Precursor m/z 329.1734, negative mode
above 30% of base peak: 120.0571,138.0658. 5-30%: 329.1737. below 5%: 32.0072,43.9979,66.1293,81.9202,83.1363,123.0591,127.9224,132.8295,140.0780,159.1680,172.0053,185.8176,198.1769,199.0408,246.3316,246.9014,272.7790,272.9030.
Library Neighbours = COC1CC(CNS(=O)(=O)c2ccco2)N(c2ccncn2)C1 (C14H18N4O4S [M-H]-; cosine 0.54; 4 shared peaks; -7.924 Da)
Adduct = [M-H]-
Neutral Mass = 330.1804
Formula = C16H22N6O2
Fragments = 138.0658 C6H8N3O-; 120.0571 C6H6N3-
Smiles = Cn1c(C2C(C3CC3)CCN2C(=O)CCc2c[nH]cn2)n[nH]c1=O
Instrument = Bruker timsTOF Pro 2
Collision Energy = stepped 20/40/60 eV
Ccs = 187.1
